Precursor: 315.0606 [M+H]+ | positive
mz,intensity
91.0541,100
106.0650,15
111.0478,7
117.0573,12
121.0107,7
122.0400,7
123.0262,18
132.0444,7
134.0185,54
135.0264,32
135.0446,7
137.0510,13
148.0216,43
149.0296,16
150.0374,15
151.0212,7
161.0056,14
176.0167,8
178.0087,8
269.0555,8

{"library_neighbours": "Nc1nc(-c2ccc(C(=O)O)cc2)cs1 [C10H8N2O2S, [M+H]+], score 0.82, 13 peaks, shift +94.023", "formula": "C16H11FN2O2S", "rdbe": "12", "groups": "carboxylic acid; aniline nitrogen; benzene ring; thiazole; aryl fluoride", "smiles": "O=C(O)c1cccc(-c2csc(Nc3ccccc3F)n2)c1", "name": "NF-kappaBeta activator 1", "instrument": "Orbitrap ID-X", "collision_energy": "NCE 60"}
